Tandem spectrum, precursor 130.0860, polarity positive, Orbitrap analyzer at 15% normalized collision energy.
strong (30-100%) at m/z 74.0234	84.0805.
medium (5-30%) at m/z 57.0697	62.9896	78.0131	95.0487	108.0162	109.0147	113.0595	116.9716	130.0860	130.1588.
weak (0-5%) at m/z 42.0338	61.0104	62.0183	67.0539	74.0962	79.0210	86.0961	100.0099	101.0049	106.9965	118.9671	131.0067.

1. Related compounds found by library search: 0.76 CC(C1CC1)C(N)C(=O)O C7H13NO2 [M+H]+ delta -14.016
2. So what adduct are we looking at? [M+H-H2O]+
3. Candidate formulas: C6H13NO3 (-1.7 ppm)
4. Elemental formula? C6H13NO3
